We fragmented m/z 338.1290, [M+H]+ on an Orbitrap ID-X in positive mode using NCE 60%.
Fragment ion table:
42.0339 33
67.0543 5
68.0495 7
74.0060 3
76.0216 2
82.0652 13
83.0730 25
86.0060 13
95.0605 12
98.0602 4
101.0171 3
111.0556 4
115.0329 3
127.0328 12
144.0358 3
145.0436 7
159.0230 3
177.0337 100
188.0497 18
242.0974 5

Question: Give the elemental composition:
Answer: C14H19N5O3S
Question: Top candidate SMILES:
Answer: Cc1nc(S(=O)(=O)N2CCCC(Oc3ncccn3)C2)cn1C
